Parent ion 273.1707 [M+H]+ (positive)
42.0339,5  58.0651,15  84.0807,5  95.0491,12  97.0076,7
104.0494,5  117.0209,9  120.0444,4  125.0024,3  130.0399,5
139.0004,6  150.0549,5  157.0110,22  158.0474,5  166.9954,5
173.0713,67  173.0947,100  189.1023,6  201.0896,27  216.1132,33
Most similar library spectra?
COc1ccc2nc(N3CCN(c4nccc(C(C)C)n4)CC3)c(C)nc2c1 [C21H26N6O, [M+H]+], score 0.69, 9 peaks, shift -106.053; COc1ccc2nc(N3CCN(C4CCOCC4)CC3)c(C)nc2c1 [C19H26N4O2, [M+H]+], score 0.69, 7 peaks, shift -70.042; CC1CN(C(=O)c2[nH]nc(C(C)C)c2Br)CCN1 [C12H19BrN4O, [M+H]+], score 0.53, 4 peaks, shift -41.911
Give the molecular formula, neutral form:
C15H20N4O
Interpreted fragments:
216.1132 C12H14N3O+, 201.0896 C11H11N3O+, 173.0947 C10H11N3+, 173.0713 C10H9N2O+, 58.0651 C3H8N+
In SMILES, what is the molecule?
C1CN(C)CCN1c1nc2ccc(OC)cc2nc1C
Which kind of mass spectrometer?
Orbitrap ID-X
Energy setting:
60% (normalized)
